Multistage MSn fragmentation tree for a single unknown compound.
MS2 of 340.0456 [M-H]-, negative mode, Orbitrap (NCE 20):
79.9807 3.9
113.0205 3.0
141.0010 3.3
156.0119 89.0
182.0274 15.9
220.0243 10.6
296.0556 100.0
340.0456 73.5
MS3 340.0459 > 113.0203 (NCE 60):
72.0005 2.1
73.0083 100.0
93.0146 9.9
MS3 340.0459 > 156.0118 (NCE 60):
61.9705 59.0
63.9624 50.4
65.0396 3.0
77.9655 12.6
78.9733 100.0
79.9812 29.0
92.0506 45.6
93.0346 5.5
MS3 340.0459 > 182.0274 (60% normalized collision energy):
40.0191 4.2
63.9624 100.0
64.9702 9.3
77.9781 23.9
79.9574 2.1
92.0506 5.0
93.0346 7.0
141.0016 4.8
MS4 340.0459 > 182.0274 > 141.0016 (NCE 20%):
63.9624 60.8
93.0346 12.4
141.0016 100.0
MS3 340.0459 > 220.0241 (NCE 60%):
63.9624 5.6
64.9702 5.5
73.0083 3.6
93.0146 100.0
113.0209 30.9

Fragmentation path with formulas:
C15H12F2NO4S- -(C9H9NO4S)-> C6H3F2-
- Assigned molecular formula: C15H13F2NO4S
- What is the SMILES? CC(NS(=O)(=O)c1cccc(C(=O)O)c1)c1cc(F)ccc1F
